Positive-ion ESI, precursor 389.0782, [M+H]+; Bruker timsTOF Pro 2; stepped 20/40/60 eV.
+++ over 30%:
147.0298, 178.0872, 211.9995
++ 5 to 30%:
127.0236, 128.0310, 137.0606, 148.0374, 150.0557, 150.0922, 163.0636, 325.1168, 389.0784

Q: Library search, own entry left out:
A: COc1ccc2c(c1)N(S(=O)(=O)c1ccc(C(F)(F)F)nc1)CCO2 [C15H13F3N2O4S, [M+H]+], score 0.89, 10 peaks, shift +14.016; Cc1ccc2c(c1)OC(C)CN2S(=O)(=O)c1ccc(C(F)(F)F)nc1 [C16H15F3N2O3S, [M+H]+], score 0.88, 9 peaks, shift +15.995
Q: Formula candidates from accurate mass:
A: C14H10ClFN10O (-0.6 ppm), C19H17O7P (-0.7 ppm), C16H15F3N2O4S (+1.2 ppm), C14H9FN8O5 (+7.5 ppm); 211 CHNOPSFCl formulas within 10 ppm
Q: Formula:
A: C16H15F3N2O4S
Q: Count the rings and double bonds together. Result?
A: 9
Q: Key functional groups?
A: methoxy, aniline nitrogen, sulfonamide, benzene ring, pyridine, trifluoromethyl
Q: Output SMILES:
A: COc1ccc2c(c1)N(S(=O)(=O)c1ccc(C(F)(F)F)nc1)CC(C)O2
